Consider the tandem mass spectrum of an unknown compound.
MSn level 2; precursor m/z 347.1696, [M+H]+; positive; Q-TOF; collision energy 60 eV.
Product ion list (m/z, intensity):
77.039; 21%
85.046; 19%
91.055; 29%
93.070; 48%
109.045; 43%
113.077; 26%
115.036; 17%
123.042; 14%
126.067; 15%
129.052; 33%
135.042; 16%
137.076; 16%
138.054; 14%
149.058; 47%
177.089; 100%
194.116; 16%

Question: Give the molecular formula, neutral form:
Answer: C15H21F3N4O2
Question: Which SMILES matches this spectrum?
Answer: COc1nn(C)cc1NC(=O)N1C2CCC1CC(CC(F)(F)F)C2
